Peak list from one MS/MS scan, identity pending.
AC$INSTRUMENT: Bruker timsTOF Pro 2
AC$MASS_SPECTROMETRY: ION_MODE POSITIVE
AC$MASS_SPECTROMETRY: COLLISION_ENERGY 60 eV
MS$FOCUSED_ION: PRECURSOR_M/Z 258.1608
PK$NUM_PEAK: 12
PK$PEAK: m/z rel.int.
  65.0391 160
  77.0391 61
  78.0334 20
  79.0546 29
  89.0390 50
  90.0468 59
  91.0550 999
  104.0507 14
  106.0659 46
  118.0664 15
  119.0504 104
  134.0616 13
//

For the [M+H]+ case the neutral comes to 258.1608 - 1.0073 = 257.1535 Da.
With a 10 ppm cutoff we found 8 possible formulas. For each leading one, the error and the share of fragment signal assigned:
C12H20FN3O2 -1.7 ppm, 97%
C15H19N3O +2.8 ppm, 100%
C8H16FN9 +8.8 ppm, 92%
Assigned: C15H19N3O; ppm error +2.8; rings + double bonds 8.
Fragment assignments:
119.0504 C8H7O+, loss of C7H13N3
106.0659 C7H8N+, loss of C8H12N2O
91.0550 C7H7+, loss of C8H13N3O; benzyl/tropylium
90.0468 C7H6+, loss of C8H14N3O
89.0390 C7H5+, loss of C8H15N3O
77.0391 C6H5+, loss of C9H15N3O; phenyl
Fragments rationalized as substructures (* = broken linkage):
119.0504 *Cc1cccc(C(*)=O)c1
91.0550 *Cc1cccc(*)c1
90.0468 *Cc1cccc(*)c1
89.0390 *Cc1cccc(*)c1
Final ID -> CCNC(=O)c1cccc(Cn2nc(C)cc2C)c1 | C15H19N3O
